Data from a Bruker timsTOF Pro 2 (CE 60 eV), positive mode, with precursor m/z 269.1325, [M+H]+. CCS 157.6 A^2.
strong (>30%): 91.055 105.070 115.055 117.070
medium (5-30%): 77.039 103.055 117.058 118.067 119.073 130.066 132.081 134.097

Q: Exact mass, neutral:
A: 268.1245
Q: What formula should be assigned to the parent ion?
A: C13H21N2O2S+
Q: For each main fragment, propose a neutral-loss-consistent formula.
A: 134.097 C9H12N+; 130.066 C9H8N+; 119.073 C8H9N+; 117.070 C9H9+; 117.058 C8H7N+; 115.055 C9H7+; 105.070 C8H9+; 91.055 C7H7+
Q: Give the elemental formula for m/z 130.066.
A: C9H8N+
Q: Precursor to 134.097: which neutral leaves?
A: C4H9NO2S
Q: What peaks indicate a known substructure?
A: 91.055 = benzyl/tropylium; 77.039 = phenyl
Q: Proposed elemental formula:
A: C13H20N2O2S
Q: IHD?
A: 5
Q: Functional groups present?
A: tertiary amine, sulfonamide, benzene ring
Q: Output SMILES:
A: CC(CNS(C)(=O)=O)N1CCc2ccccc2C1
Q: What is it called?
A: N-[2-(1,2,3,4-tetrahydroisoquinolin-2-yl)propyl]methanesulfonamide
